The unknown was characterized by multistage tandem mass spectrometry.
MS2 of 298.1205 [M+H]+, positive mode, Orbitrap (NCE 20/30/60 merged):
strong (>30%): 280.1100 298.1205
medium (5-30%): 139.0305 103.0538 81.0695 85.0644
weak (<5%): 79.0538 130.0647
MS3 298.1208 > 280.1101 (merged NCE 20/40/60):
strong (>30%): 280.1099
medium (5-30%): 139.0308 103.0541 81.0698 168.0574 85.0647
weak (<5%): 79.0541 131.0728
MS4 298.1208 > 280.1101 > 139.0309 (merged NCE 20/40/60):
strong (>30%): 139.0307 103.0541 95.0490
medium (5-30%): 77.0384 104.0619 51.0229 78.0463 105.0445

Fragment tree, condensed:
C15H21ClNO3+ -(H2O)-> C15H19ClNO2+ -(C7H11NO2)-> C8H8Cl+
- Anyone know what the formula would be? C15H20ClNO3
- 2D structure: O=C(O)CC1CCN(CC(O)c2cccc(Cl)c2)CC1
